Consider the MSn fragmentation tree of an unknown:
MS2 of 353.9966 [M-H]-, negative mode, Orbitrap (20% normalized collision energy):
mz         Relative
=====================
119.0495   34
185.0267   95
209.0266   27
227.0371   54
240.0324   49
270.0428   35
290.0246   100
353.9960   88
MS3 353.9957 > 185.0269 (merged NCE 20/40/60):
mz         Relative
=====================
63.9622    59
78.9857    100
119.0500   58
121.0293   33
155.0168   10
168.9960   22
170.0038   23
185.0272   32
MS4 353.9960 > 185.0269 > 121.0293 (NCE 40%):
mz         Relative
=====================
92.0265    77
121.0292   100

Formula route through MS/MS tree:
C12H14Cl2NO5S- -(C4H5Cl2NO2)-> C8H9O3S-
Formula: C12H15Cl2NO5S
Class: Benzenoids > Benzene and substituted derivatives > Benzenesulfonyl compounds
Smiles: CS(=O)(=O)c1ccc(C(O)C(CO)NC(=O)C(Cl)Cl)cc1
Name: thiamphenicol
